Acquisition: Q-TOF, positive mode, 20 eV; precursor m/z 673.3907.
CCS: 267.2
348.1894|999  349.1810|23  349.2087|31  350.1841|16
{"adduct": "[2M+Na]+", "formula": "C16H27N3O4", "fragments": "348.1894 C16H27N3NaO4+"}
